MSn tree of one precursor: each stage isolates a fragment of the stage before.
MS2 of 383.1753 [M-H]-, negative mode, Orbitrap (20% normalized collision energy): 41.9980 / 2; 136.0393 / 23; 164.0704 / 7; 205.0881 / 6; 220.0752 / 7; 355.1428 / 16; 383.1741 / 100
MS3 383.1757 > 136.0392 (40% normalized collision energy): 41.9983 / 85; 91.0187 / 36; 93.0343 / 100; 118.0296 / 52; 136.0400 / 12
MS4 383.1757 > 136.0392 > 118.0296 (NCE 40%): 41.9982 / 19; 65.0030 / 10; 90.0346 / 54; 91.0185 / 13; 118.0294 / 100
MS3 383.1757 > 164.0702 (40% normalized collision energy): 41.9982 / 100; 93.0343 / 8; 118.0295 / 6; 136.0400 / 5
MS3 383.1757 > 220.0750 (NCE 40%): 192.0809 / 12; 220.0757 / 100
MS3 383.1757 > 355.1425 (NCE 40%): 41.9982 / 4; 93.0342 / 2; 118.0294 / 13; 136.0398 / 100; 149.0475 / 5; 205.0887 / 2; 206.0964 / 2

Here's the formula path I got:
C25H23N2O2- -(C2H4)-> C23H19N2O2-
formula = C25H24N2O2
smiles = CCOc1ccccc1C(=O)NCC(c1ccccc1)c1c[nH]c2ccccc12
